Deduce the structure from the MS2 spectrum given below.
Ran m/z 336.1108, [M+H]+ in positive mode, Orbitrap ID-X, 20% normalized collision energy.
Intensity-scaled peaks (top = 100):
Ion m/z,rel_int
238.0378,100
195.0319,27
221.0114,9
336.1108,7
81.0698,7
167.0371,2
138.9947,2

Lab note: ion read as [M+H]+, so M = 336.1108 - 1.0073 = 335.1035 Da.
Taking C16H18ClN3O3 from the 31 candidates at 5 ppm (-0.4 ppm error, RDBE 9).
Identify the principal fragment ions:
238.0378 C10H9ClN3O2+, loss of C6H10O
221.0114 C10H6ClN2O2+, loss of C6H13NO
195.0319 C9H8ClN2O+, loss of C7H11NO2
81.0698 C6H9+, loss of C10H10ClN3O3
Annotation: O=C(Nc1cc(-c2cccc(Cl)c2)on1)NC1CCC(O)CC1, C16H18ClN3O3
